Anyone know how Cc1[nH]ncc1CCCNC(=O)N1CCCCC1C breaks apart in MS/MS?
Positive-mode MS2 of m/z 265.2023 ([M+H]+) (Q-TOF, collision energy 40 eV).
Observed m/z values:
m/z, Relative, Annotation
83.087, 25, C6H11+
95.061, 31, C5H7N2+
98.097, 16, C6H12N+
100.113, 100, C6H14N+
121.077, 4, C7H9N2+
123.092, 7, C7H11N2+
126.092, 23, C7H12NO+
166.098, 10, C8H12N3O+
